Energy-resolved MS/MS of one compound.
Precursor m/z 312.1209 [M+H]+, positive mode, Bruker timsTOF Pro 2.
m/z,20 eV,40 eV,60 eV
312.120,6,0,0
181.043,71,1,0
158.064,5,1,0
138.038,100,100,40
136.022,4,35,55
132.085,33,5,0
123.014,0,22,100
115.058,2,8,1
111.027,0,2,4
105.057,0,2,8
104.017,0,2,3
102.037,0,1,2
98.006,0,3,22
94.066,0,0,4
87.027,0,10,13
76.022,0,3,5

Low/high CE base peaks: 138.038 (C7H8NS+) / 123.014 (C6H5NS+).
1. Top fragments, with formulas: 181.043 C8H9N2OS+; 138.038 C7H8NS+; 136.022 C7H6NS+; 132.085 C6H14NS+; 123.014 C6H5NS+; 98.006 C4H4NS+; 87.027 C4H7S+
2. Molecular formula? C14H21N3OS2
3. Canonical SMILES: CC1SCCN(C(=O)NC(c2nccs2)C2CC2)C1C
